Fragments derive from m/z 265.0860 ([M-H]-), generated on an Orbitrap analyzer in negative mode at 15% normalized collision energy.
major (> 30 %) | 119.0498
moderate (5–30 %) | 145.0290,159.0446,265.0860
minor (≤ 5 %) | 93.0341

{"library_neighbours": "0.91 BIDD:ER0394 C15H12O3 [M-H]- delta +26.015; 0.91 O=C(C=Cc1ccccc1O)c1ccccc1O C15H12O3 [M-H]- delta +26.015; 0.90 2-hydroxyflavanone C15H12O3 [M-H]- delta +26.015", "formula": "C17H14O3", "fragments": "145.0290 C9H5O2-; 119.0498 C8H7O-", "rdbe": "11", "name": "2-HBA", "smiles": "O=C(C=Cc1ccccc1O)C=Cc1ccccc1O"}
